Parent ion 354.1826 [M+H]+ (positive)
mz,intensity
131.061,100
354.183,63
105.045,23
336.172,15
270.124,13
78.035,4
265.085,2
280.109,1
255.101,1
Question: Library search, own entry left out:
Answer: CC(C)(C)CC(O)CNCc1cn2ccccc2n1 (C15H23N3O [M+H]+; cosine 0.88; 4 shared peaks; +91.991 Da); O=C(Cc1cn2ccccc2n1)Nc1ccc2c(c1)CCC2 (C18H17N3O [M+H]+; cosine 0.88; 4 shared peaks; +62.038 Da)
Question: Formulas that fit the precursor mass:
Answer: C20H23N3O3 (+3.9 ppm), C15H29FNO5P (-4.0 ppm), C12H22F3N7O2 (-9.6 ppm); 43 CHNOPSFCl formulas within 10 ppm
Question: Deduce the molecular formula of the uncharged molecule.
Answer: C20H23N3O3
Question: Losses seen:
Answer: H2O (water) to 336.172
Question: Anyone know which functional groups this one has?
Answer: amide, methoxy, benzene ring, pyridine, imidazole
Question: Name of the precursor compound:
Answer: N-[3-({imidazo[1,2-a]pyridin-2-yl}methoxy)-4-methoxyphenyl]-2-methylbutanamide
Question: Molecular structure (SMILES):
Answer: CCC(C)C(=O)Nc1ccc(OC)c(OCc2cn3ccccc3n2)c1
Question: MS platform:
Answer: Bruker timsTOF Pro 2
Question: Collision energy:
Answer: stepped 20/40/60 eV
Question: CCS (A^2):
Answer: 183.3
